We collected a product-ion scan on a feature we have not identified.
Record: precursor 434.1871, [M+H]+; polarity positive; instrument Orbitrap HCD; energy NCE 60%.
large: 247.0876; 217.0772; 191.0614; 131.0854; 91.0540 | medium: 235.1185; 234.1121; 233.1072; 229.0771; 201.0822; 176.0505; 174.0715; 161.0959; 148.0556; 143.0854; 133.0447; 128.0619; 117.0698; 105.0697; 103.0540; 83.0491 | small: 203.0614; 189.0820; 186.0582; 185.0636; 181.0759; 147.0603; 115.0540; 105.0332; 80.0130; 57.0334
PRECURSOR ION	C25H25FN3O3+
FRAGMENTS	229.0771 C13H10FN2O+, 217.0772 C12H10FN2O+, 191.0614 C10H8FN2O+, 143.0854 C11H11+, 131.0854 C10H11+, 117.0698 C9H9+, 105.0697 C8H9+, 91.0540 C7H7+
FORMULA	C25H24FN3O3
SMILES	O=C(N1CC(n2nc(-c3cccc(F)c3)ccc2=O)C1)C1(c2ccccc2)CCOCC1
